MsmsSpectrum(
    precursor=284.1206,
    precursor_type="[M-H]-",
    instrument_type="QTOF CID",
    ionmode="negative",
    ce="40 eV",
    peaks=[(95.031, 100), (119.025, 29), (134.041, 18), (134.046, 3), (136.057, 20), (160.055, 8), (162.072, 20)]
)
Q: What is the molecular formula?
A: C16H16FN3O
Q: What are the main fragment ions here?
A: 162.072 C10H9FN-, 136.057 C8H7FN-, 134.041 C8H5FN-, 119.025 C6H3N2O-, 95.031 C6H4F-
Q: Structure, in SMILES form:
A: O=C(Nc1cccnc1)N1CCCC1c1ccc(F)cc1
